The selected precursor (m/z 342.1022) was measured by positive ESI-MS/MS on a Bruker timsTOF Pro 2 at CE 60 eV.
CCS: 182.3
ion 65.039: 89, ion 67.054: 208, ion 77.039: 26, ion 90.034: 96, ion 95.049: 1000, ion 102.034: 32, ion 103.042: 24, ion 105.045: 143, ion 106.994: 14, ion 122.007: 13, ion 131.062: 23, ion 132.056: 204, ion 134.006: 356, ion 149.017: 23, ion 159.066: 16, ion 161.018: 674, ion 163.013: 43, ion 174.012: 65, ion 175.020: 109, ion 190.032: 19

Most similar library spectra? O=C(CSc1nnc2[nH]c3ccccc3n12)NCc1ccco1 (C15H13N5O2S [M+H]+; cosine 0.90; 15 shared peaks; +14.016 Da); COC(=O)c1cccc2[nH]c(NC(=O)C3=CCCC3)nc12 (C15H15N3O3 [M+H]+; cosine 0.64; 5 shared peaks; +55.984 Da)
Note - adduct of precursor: [M+H]+
Formulas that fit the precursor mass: C16H15N5O2S (+0.8 ppm), C15H17ClFN3O3 (+2.0 ppm), C11H19NO11 (-2.6 ppm), C12H21Cl2F4NO (+3.8 ppm), C15H20ClN3O2S (-4.6 ppm); 80 CHNOPSFCl formulas within 10 ppm
Candidate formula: C16H15N5O2S
Inferred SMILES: C(=O)(CSc1nnc2[nH]c3ccccc3n12)NC(C)c1ccco1
